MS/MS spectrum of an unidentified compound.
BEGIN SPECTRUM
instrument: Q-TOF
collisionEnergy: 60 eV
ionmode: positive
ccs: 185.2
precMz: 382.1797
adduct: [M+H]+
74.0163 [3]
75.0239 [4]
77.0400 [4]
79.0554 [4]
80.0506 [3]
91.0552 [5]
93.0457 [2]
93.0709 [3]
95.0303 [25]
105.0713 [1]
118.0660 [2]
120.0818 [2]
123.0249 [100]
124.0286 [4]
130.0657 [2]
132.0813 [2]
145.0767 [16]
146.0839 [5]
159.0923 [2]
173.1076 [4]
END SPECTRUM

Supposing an [M+H]+ ion, M works out to 382.1797 - 1.0073 = 381.1724 Da.
Elemental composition C19H20FN7O (+2.9 ppm, RDBE 13), picked from 73 formulas within 10 ppm.
Assigned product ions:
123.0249 C7H4FO+, loss of C12H17N7
95.0303 C6H4F+, loss of C13H17N7O
So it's O=C(NCC12CCCC1CN(c1ccc3nnnn3n1)C2)c1ccccc1F, which fits C19H20FN7O.
